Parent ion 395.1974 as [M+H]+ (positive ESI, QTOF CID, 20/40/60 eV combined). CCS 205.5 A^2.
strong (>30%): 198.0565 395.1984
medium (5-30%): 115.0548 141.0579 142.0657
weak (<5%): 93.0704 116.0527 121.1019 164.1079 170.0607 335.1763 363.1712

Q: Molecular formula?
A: C23H26N2O4
Q: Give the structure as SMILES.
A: COC(=O)C1CCC2CN(C(=O)c3ccc(Oc4cccnc4)cc3)CCC2C1
